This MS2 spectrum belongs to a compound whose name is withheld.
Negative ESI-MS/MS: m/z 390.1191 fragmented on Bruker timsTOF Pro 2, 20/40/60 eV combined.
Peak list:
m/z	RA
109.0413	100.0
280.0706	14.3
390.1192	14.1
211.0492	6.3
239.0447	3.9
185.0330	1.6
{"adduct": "[M-H]-", "precursor_ion": "C18H15F3N5O2-", "fragments": "280.0706 C13H9F3N3O-; 211.0492 C10H6F3N2-", "formula": "C18H16F3N5O2", "rdbe": "12", "smiles": "Cc1nn(-c2ccc(C(F)(F)F)cn2)c(C)c1CC(=O)Nc1ncccc1O", "name": "2-{3,5-dimethyl-1-[5-(trifluoromethyl)pyridin-2-yl]-1H-pyrazol-4-yl}-N-(3-hydroxypyridin-2-yl)acetamide"}
